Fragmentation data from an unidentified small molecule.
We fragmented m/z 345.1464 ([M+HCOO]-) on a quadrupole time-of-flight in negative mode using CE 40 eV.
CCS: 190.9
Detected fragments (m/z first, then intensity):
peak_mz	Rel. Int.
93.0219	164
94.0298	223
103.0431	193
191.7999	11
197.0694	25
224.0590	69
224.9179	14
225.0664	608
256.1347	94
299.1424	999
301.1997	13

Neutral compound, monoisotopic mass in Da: 300.1474. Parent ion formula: C18H21N2O5-. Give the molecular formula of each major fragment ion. 299.1424 C17H19N2O3-; 225.0664 C13H9N2O2-; 103.0431 C7H5N-; 94.0298 C5H4NO-; 93.0219 C5H3NO-. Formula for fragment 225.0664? C13H9N2O2-. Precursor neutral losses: CH2O2 (formic acid from the adduct) to 299.1424. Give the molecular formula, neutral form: C17H20N2O3. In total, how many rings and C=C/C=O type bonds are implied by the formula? 9. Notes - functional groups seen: amide; benzene ring; pyridine. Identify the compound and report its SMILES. CC(C)(C)OCc1ccc(NC(=O)c2cc[nH]c(=O)c2)cc1.
